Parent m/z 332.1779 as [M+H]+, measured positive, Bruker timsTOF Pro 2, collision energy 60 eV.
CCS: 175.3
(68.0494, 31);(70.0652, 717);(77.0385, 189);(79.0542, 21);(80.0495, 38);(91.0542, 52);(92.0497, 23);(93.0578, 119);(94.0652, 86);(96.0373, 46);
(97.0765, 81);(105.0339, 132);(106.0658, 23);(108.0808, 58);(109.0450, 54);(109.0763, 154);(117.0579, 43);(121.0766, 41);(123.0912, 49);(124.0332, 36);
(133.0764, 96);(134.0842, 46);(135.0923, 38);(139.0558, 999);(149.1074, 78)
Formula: C18H22FN3O2
Key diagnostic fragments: 109.0450 = fluorobenzyl; 77.0385 = phenyl; 70.0652 = pyrrolinium (proline/pyrrolidine immonium)
Structural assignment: COc1ccc(CC(=O)N2CCCC2c2c(C)n[nH]c2C)cc1F
